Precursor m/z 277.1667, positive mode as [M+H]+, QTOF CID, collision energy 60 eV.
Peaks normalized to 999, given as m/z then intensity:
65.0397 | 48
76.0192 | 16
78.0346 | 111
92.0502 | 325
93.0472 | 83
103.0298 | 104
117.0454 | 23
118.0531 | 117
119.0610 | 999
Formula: C14H20N4O2
Smiles: Cn1cc(CN2CCCC(O)(CC(N)=O)C2)cc1C#N
